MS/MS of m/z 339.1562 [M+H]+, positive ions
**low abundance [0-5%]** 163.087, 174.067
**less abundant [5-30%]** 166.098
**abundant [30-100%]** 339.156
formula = C17H18N6O2
fragments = 166.098 C8H12N3O+
smiles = Cc1nc2ccc(NC(=O)c3cc(N4CCOCC4)ncn3)cc2[nH]1
instrument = Orbitrap ID-X
collision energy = NCE 20
